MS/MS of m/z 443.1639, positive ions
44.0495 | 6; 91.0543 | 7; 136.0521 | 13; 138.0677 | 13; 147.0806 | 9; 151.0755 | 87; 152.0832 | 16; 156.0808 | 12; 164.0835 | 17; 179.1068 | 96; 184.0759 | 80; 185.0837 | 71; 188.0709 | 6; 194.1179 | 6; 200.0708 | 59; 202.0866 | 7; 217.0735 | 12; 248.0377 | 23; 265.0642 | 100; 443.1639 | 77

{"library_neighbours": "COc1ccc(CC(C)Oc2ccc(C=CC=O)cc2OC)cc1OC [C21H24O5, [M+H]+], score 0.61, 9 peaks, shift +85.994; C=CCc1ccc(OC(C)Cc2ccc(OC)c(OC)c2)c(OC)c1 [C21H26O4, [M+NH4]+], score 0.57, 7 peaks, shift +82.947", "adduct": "[M+H]+", "candidate_formulas": "C18H29F2O8P (-0.4 ppm), C23H26N2O5S (+0.9 ppm), C12H30F3N6O2PS2 (+1.1 ppm), C17H29Cl2FN4O4 (+3.7 ppm); 120 CHNOPSFCl formulas within 5 ppm", "formula": "C23H26N2O5S", "precursor_ion": "C23H27N2O5S+", "groups": "methoxy; sulfonamide; benzene ring; pyridine", "smiles": "COc1ccc(CC(C)NS(=O)(=O)c2cc3c4c(c2)c(C)cc(=O)n4CC3)cc1OC", "instrument": "Orbitrap ID-X", "collision_energy": "stepped or merged NCE 20/45/60"}
